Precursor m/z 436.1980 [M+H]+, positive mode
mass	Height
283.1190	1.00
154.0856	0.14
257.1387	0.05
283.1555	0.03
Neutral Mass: 435.1907
Candidate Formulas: C23H25N5O4 (+0.2 ppm), C15H27ClFN9O3 (-0.5 ppm), C16H31F2NO10 (-2.0 ppm); 69 CHNOPSFCl formulas within 5 ppm
Formula: C23H25N5O4
Fragments: 283.1190 C15H15N4O2+; 257.1387 C14H17N4O+; 154.0856 C8H12NO2+
Name: 3-(3,5-DIMETHOXYPHENYL)-1-{3-[6-(MORPHOLIN-4-YL)PYRIDAZIN-3-YL]PHENYL}UREA
Smiles: COc1cc(NC(=O)Nc2cccc(-c3ccc(N4CCOCC4)nn3)c2)cc(OC)c1
Instrument: Orbitrap ID-X
Collision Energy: NCE 45
